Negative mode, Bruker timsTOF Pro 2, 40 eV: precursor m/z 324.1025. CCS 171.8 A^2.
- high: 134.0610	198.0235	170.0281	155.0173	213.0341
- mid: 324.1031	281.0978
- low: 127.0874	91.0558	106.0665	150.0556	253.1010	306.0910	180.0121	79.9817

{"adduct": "[M-H]-", "candidate_formulas": "C14H19N3O4S (+0.5 ppm), C12H24NO5PS (-4.6 ppm), C10H21ClN5O3P (+8.4 ppm), C11H23N3O4S2 (-9.9 ppm); 58 CHNOPSFCl formulas within 10 ppm", "formula": "C14H19N3O4S", "precursor_ion": "C14H18N3O4S-", "smiles": "Cc1ccc(S(=O)(=O)NC2CCCCNC2=O)cc1C(N)=O"}
